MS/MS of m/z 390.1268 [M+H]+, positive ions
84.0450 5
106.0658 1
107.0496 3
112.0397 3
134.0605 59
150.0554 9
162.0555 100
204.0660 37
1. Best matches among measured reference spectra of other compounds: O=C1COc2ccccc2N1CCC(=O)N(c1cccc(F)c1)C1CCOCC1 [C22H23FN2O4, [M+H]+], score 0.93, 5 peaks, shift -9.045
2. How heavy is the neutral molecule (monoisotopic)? 389.1187
3. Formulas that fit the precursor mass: C16H24ClF4NOS (-2.1 ppm), C19H17F2N3O4 (+2.1 ppm), C24H20ClNO2 (+3.3 ppm), C19H21Cl2N5 (+5.5 ppm); 129 CHNOPSFCl formulas within 10 ppm
4. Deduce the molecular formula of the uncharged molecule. C19H17F2N3O4
5. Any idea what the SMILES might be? C1(=O)COc2ccccc2N1CCC(=O)NCC(=O)Nc1ccc(F)c(F)c1
6. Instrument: Bruker timsTOF Pro 2
7. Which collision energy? 40 eV
8. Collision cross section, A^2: 195.6
